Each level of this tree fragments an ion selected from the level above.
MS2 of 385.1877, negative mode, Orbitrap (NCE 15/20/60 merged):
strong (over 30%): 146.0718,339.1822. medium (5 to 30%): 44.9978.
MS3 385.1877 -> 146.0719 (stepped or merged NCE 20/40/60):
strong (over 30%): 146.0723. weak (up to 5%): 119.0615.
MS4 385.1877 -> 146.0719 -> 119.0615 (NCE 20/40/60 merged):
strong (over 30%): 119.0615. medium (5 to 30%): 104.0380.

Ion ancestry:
C20H25N4O4- -(C12H17NO4)-> C8H8N3- -(CHN)-> C7H7N2-
adduct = [M+HCOO]-
formula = C19H24N4O2
smiles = Cc1cc(NC(=O)NC2C3CCOC3C23CCCC3)cn2ccnc12
